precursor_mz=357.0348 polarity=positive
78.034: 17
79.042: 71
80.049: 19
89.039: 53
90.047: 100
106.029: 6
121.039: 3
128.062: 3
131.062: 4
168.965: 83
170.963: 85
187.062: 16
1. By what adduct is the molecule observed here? [M+H]+
2. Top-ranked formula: C16H13BrN4O
3. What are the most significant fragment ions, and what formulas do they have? 187.062 C9H7N4O+, 168.965 C7H6Br+, 106.029 C6H4NO+, 90.047 C7H6+, 89.039 C7H5+, 80.049 C5H6N+, 79.042 C5H5N+, 78.034 C5H4N+
4. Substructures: amide; benzene ring; pyridine; pyrazole; aryl bromide
5. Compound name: N-{1-[(3-bromophenyl)methyl]-1H-pyrazol-5-yl}pyridine-3-carboxamide
6. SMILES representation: O=C(Nc1ccnn1Cc1cccc(Br)c1)c1cccnc1
7. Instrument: Bruker timsTOF Pro 2
8. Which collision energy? 60 eV
9. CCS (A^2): 165.3
